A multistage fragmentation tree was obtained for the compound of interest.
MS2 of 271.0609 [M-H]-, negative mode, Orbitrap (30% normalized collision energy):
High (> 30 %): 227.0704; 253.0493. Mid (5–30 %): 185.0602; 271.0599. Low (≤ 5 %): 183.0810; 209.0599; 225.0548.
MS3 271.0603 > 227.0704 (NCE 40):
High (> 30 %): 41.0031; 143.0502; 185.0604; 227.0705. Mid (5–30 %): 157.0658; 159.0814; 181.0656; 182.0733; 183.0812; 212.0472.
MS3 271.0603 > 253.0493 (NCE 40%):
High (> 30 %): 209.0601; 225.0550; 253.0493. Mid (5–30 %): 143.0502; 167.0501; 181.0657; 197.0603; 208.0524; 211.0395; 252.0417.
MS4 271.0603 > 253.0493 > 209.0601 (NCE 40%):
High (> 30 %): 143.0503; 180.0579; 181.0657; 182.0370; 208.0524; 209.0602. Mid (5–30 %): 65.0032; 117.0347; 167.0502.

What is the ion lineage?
C15H11O5- -(CO2)-> C14H11O3-
C15H11O5- -(H2O)-> C15H9O4- -(CO2)-> C14H9O2-
From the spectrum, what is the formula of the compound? C15H12O5. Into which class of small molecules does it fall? Benzenoids > Benzene and substituted derivatives > Benzoic acids and derivatives. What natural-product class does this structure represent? Shikimates and Phenylpropanoids > Coumarins > Isocoumarins. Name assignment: (3R)-6,8-dihydroxy-3-(4-hydroxyphenyl)-3,4-dihydroisochromen-1-one. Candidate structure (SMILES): O=C1OC(c2ccc(O)cc2)Cc2cc(O)cc(O)c21. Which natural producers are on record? Hydrangea macrophylla, Hydrangea serrata.
